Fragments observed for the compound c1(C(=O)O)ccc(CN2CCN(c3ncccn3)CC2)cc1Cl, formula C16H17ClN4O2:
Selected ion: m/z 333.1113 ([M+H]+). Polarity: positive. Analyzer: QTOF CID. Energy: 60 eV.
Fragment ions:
77.039/16.4, 78.034/4.0, 79.030/13.2, 80.037/3.0, 80.050/9.0, 81.045/4.4, 95.061/11.6, 96.056/29.3, 105.034/8.6, 108.056/5.1, 120.056/7.9, 122.072/38.2, 141.010/100.0, 148.087/5.0, 169.005/14.1
Ion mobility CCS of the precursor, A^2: 183.6
